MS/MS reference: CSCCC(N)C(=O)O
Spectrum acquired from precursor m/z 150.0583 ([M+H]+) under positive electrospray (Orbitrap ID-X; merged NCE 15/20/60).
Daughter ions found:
> 104.0526 1.00;
> 61.0103 0.83;
> 56.0492 0.82;
> 133.0317 0.73;
> 150.0583 0.26;
> 102.0547 0.21;
> 87.0260 0.08;
> 74.0597 0.06;
> 44.9791 0.04;
> 74.0233 0.04;
> 45.9869 0.02
